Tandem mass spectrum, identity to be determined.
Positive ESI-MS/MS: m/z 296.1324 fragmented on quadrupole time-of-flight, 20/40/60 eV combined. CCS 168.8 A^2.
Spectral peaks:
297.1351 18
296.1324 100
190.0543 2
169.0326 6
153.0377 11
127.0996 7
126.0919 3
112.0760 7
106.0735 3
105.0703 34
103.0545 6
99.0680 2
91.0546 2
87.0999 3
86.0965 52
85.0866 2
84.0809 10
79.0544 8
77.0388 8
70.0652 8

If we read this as [M+H]+, the neutral should be 296.1324 - 1.0073 = 295.1251 Da.
Entry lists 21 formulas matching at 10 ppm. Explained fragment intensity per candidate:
C15H21NO3S +3.1 ppm, 86%
C9H22N5O2PS +6.6 ppm, 84%
C8H18FN7O2S +8.3 ppm, 84%
Formula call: C15H21NO3S | +3.1 ppm | RDBE 6
Proposed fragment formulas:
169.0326 C8H9O2S+, loss of C7H13NO
153.0377 C8H9OS+, loss of C7H13NO2
127.0996 C7H13NO+, loss of C8H9O2S
112.0760 C6H10NO+, loss of C9H12O2S
105.0703 C8H9+, loss of C7H13NO3S
86.0965 C5H12N+, loss of C10H10O3S
84.0809 C5H10N+, loss of C10H12O3S; tetrahydropyridinium (piperidine type)
77.0388 C6H5+, loss of C9H17NO3S; phenyl
70.0652 C4H8N+, loss of C11H14O3S
Which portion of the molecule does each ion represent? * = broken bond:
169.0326 *S(=O)(=O)c1ccc(C)c(C)c1
127.0996 *CC(=O)N1CCCCC1
112.0760 *C(=O)N1CCCCC1
105.0703 *c1ccc(C)c(C)c1
Candidate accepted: Cc1ccc(S(=O)(=O)CC(=O)N2CCCCC2)cc1C, C15H21NO3S.
